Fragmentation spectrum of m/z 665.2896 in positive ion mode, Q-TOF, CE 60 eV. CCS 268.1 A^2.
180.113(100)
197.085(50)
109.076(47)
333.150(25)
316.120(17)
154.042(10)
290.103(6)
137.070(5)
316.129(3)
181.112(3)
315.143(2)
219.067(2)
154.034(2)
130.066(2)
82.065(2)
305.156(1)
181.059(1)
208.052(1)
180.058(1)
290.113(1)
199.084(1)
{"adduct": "[2M+H]+", "formula": "C17H21ClN4O", "fragments": "197.085 C10H14ClN2+; 180.113 C9H14N3O+; 109.076 C6H9N2+", "rdbe": "9", "smiles": "Cc1n[nH]c(C)c1CC(=O)N1CCNC(c2ccccc2Cl)C1"}
